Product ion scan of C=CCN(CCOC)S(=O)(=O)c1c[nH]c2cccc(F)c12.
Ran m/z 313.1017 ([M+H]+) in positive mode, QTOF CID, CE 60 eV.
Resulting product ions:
- [150.035, 100]
- [134.040, 35] (C8H5FN+)
- [107.030, 32]
- [95.030, 21]
- [122.040, 19]
- [123.024, 18]
- [148.056, 12]
- [174.072, 10]
- [75.023, 8]
- [102.034, 6]
- [84.081, 5] (C5H10N+)
- [163.067, 5]
- [130.029, 4]
- [172.057, 3]
- [146.053, 3]
- [109.045, 3] (C7H6F+)
- [146.041, 3]
- [127.055, 2]
- [147.048, 2]
- [154.065, 2]
